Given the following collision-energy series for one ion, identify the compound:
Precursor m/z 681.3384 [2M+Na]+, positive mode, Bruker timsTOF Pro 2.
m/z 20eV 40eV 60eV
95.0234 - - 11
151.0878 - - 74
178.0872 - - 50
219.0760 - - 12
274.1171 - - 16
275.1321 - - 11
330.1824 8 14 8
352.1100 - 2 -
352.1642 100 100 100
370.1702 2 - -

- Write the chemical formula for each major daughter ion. 352.1642 C18H23N3NaO3+; 178.0872 C10H12NO2+; 151.0878 C8H11N2O+; 95.0234 C4H3N2O+
- Proposed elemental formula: C18H23N3O3
- Molecular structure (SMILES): COc1ccc2c(c1)N(C(=O)c1cnn(CC(C)C)c1)CC(C)O2
